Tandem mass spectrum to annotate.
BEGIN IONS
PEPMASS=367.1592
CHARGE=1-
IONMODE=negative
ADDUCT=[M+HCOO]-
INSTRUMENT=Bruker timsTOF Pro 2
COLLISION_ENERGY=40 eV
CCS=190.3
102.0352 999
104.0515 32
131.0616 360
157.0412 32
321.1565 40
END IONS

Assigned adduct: [M+HCOO]-. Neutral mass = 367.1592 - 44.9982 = 322.1610 Da.
Taking C16H20F2N4O from the 31 candidates at 10 ppm (+1.5 ppm error, RDBE 8).
Reading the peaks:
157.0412 C9H5N2O-, loss of C8H16F2N2O2
131.0616 C8H7N2-, loss of C9H14F2N2O3
102.0352 C7H4N-, loss of C10H17F2N3O3
Pieces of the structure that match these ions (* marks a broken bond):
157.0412 *C(=O)NCc1cccc(C#N)c1
131.0616 *NCc1cccc(C#N)c1
102.0352 *c1cccc(C#N)c1
Structure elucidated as N#Cc1cccc(CNC(=O)NC2CCN(CC(F)F)CC2)c1; its formula is C16H20F2N4O.
